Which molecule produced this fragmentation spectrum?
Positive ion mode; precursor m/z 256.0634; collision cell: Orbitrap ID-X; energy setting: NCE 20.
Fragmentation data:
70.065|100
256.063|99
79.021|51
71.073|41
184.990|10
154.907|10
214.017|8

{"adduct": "[M+H]+", "neutral_mass": "255.0565", "precursor_ion": "C11H14NO4S+", "fragments": "214.017 C8H8NO4S+; 184.990 C7H5O4S+; 71.073 C4H9N+; 70.065 C4H8N+", "neutral_losses": "C4H9N (pyrrolidine) to 184.990", "diagnostic_ions": "70.065 = pyrrolinium (proline/pyrrolidine immonium)", "formula": "C11H13NO4S", "rdbe": "6", "groups": "carboxylic acid; sulfonamide; benzene ring; pyrrolidine", "smiles": "O=C(O)c1cccc(S(=O)(=O)N2CCCC2)c1"}
